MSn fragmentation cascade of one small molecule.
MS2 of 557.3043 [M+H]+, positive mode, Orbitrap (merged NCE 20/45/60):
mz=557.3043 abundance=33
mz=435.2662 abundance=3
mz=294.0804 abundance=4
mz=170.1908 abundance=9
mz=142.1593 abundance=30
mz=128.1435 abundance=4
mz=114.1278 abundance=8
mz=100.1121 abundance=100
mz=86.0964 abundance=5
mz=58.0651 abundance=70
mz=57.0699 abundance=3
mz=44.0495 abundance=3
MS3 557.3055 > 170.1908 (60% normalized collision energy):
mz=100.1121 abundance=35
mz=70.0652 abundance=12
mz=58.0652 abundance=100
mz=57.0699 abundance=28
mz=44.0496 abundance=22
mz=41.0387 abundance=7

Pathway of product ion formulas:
C31H45N2O5S+ -(C20H21NO5S)-> C11H24N+
Q: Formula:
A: C31H44N2O5S
Q: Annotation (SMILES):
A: C(CC)CN(CCCC)CCCOc1ccc(C(=O)c2c(CCCC)oc3ccc(NS(C)(=O)=O)cc23)cc1
Q: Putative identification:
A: Dronedarone
